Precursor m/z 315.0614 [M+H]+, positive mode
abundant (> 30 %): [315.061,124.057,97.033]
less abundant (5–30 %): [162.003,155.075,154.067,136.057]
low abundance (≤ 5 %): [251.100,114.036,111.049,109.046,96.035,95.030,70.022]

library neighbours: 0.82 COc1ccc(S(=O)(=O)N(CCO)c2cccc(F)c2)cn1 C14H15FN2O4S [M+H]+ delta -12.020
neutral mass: 314.0537
candidate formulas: C9H15ClF4O5 (-0.9 ppm), C13H12F2N2O3S (+1.4 ppm), C11H14F3O5P (+3.3 ppm), C12H15Cl2F3N2 (-7.4 ppm); 83 CHNOPSFCl formulas within 10 ppm
formula: C13H12F2N2O3S
groups: alcohol, aniline nitrogen, sulfonamide, benzene ring, pyridine, aryl fluoride
smiles: O=S(=O)(c1cncc(F)c1)N(CCO)c1cccc(F)c1
instrument: Bruker timsTOF Pro 2
collision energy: 20/40/60 eV combined
ccs: 166.1
